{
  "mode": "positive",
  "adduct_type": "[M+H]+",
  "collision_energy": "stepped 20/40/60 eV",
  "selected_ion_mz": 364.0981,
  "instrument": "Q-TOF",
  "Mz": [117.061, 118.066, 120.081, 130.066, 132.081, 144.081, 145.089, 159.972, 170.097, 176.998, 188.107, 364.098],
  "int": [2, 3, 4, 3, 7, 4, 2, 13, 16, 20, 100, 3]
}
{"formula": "C18H19Cl2N3O", "smiles": "CC(NCc1ncc(Cl)cc1Cl)c1cccc(N2CCCC2=O)c1"}
